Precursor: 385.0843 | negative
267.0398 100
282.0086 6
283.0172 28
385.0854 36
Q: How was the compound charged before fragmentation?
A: [M-H]-
Q: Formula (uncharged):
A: C17H17F3N2O3S
Q: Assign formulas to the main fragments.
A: 282.0086 C12H5F3N2OS-
Q: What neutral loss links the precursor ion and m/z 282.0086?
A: C5H11O2
Q: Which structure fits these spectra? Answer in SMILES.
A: Cc1ccc(-c2cc(C(F)(F)F)c(C#N)c(SCC(C)(CO)CO)n2)o1
Q: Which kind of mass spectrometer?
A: Bruker timsTOF Pro 2
Q: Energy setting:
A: 20 eV
Q: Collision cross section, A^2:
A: 185.0
